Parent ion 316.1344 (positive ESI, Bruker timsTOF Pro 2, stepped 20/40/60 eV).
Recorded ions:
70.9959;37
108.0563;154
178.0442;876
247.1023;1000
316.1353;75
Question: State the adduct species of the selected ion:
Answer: [M+H]+
Question: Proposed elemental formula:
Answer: C14H17N7S
Question: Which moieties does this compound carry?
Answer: tertiary amine; pyrrolidine; pyrazole; thiazole
Question: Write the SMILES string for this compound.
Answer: Cn1ccc(-c2nc(CN3CCCC3c3ncn[nH]3)cs2)n1
